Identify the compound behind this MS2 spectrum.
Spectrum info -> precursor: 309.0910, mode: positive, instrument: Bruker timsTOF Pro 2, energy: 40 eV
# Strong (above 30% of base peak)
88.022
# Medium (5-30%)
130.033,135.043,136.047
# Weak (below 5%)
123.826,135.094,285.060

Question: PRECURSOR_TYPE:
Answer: [M+H]+
Question: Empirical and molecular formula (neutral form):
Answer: C14H16N2O4S
Question: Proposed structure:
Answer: CC(=O)N1CSCC1C(=O)NCc1ccc(C(=O)O)cc1
